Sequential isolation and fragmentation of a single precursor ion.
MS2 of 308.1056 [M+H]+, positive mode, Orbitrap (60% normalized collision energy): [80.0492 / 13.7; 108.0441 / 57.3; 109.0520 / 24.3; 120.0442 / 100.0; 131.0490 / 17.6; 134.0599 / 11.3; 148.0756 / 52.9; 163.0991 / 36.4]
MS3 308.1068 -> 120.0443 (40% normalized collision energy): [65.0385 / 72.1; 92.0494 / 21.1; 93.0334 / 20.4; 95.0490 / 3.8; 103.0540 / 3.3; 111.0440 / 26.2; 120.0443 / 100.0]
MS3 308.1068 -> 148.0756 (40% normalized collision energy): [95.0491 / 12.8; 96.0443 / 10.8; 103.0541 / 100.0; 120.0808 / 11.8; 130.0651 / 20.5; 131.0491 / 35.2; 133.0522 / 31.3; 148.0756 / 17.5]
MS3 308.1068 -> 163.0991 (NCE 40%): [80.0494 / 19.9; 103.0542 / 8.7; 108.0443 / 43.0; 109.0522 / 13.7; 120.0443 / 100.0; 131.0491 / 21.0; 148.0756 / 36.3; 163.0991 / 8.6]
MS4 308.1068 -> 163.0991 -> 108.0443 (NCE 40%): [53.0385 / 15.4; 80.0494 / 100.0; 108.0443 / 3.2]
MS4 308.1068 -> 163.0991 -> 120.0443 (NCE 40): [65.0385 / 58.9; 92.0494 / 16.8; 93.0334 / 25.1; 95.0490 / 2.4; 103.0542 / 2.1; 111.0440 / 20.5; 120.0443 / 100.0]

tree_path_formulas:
C14H18N3O3S+ -(C7H12N2O2S)-> C7H6NO+
C14H18N3O3S+ -(C5H8N2O2S)-> C9H10NO+
C14H18N3O3S+ -(C4H5N2O2S)-> C10H13NO+ -(C4H7)-> C6H6NO+
C14H18N3O3S+ -(C4H5N2O2S)-> C10H13NO+ -(C3H7)-> C7H6NO+
1. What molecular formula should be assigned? C14H17N3O3S
2. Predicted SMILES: c1cccc2c1N(S(=O)(=O)c1cn(C)cn1)CC(CC)O2
3. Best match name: 2-ethyl-4-[(1-methyl-1H-imidazol-4-yl)sulfonyl]-3,4-dihydro-2H-1,4-benzoxazine
